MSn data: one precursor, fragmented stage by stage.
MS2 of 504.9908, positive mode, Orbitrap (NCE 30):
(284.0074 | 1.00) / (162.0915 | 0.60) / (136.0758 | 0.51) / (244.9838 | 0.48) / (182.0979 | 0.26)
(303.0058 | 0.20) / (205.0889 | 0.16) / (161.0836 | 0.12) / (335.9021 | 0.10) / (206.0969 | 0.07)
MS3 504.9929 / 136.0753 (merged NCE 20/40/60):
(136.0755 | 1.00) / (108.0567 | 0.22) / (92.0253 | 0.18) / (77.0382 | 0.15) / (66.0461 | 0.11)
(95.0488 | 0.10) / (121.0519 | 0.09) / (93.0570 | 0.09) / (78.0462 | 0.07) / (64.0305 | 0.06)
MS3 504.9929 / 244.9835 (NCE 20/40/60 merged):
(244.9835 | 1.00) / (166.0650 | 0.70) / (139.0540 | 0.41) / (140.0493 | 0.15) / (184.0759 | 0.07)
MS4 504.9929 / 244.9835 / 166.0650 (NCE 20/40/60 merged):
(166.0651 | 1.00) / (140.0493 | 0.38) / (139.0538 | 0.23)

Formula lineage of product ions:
C22H20Br2FN2O+, minus C14H10Br2FN gives C8H10NO+
C22H20Br2FN2O+, minus C10H12BrFNO gives C12H8BrN+
Fragmented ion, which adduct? [M+H]+
What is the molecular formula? C22H19Br2FN2O
What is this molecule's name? P7C3-A20
SMILES: COc1cccc(NCC(F)Cn2c3ccc(Br)cc3c3cc(Br)ccc32)c1
